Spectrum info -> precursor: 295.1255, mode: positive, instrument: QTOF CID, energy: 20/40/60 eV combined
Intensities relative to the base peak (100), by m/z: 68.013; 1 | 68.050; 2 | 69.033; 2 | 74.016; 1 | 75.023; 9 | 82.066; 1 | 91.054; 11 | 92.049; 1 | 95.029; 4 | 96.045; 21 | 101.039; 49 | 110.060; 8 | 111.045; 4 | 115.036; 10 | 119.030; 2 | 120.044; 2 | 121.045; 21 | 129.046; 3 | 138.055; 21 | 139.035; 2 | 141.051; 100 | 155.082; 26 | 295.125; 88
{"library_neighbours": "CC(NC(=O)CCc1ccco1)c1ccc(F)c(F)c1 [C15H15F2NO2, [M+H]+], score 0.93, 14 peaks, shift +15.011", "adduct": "[M+H]+", "formula": "C15H16F2N2O2", "smiles": "CCc1noc(C)c1C(=O)NC(C)c1ccc(F)c(F)c1", "name": "N-[1-(3,4-difluorophenyl)ethyl]-3-ethyl-5-methyl-1,2-oxazole-4-carboxamide"}
